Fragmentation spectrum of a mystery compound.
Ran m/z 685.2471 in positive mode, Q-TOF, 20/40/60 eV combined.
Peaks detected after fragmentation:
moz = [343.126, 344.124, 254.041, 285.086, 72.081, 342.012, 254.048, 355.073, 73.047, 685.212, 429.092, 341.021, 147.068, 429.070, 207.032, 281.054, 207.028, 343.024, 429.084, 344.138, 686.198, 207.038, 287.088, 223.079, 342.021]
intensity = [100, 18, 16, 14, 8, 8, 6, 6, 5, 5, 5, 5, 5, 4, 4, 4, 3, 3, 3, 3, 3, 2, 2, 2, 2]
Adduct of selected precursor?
[2M+H]+
Monoisotopic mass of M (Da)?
342.1191
Major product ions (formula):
343.126 C16H18F3N2O3+; 281.054 C13H8F3N2O2+; 72.081 C4H10N+
Elemental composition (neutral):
C16H17F3N2O3
Degree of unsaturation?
8
Compound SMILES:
C(O)C(C)N(C)C(=O)c1nc(-c2cccc(C(F)(F)F)c2)oc1C
